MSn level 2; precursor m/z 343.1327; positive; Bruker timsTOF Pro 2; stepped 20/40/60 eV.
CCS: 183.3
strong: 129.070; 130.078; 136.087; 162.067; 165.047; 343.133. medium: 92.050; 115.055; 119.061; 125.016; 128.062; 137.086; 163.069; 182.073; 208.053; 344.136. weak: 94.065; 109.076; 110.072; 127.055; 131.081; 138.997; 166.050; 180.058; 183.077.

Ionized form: [M+H]+. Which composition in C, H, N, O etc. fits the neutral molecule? C18H19ClN4O. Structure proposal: O=C(Nc1ccc(C2CC2)nn1)N1CCCC1c1ccc(Cl)cc1.
